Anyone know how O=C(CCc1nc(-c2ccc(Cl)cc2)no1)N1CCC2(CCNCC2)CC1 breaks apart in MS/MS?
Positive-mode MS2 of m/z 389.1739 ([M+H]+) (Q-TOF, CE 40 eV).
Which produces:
strong [>30%] at m/z 138.128 [C9H16N+], 207.033 [C10H8ClN2O+], 237.161.
medium [5-30%] at m/z 109.102 [C8H13+], 110.099 [C7H12N+], 153.022 [C7H6ClN2+], 155.155 [C9H19N2+], 164.027, 209.166 [C12H21N2O+], 235.027 [C11H8ClN2O2+].
weak [<5%] at m/z 181.136 [C10H17N2O+], 389.174 [C20H26ClN4O2+].
